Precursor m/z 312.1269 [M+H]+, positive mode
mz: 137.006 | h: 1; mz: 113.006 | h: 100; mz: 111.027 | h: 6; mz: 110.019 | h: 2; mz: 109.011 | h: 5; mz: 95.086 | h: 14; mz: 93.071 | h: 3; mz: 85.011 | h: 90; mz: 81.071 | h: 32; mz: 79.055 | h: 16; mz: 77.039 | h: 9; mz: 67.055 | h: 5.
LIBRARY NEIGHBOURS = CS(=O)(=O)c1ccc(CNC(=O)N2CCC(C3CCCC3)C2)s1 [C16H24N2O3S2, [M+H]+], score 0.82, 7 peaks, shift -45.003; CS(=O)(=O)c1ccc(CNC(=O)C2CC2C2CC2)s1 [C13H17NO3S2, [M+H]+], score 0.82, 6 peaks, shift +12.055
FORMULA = C15H21NO4S
GROUPS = carboxylic acid; amide; thiophene
SMILES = C(=O)(O)CC(NC(=O)CCC1CCC(C)O1)c1cccs1
INSTRUMENT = Bruker timsTOF Pro 2
COLLISION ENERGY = 60 eV
CCS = 172.6
